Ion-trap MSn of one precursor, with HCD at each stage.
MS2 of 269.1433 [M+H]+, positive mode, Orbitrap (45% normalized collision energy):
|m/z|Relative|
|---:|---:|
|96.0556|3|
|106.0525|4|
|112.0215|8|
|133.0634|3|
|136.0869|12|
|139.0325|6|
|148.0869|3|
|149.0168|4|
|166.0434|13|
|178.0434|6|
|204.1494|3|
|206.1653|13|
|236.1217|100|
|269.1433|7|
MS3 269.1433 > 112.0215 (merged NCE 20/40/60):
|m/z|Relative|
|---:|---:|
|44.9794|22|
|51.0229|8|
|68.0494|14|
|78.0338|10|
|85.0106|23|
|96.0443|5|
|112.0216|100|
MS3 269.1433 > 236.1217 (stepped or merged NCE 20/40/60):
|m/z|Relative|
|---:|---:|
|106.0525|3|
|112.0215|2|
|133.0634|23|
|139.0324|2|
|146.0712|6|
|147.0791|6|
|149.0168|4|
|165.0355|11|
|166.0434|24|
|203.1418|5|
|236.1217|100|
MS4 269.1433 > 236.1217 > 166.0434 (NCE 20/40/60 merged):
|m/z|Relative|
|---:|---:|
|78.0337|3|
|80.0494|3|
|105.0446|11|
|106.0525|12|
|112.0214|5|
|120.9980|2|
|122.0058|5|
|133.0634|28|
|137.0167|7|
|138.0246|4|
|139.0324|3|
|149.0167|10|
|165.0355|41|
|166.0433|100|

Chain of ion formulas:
C12H21N4OS+ -(H3NO)-> C12H18N3S+ -(C5H10)-> C7H8N3S+
1. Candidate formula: C12H20N4OS
2. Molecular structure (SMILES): CC(C)CCNc1ncnc2c1S(=N)(=O)CCC2
3. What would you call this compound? 5-imino-4-[(3-methylbutyl)amino]-6H,7H,8H-5lambda6-thiopyrano[3,2-d]pyrimidin-5-one
